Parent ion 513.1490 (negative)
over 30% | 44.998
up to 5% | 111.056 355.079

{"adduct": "[M+HCOO]-", "candidate_formulas": "C15H27Cl2FN10S (+1.3 ppm), C20H28N4O5S2 (+1.5 ppm), C17H32ClF3N2O3S2 (+2.8 ppm), C16H28N4O10S (-3.9 ppm); 163 CHNOPSFCl formulas within 5 ppm", "formula": "C20H28N4O5S2", "rdbe": "9", "groups": "amide; sulfonamide; piperidine; morpholine; thiophene", "smiles": "Cc1sc(-c2noc(C(C)C)n2)cc1S(=O)(=O)N1CCC(C(=O)N2CCOCC2)CC1", "instrument": "Orbitrap ID-X", "collision_energy": "stepped or merged NCE 15/20/60"}
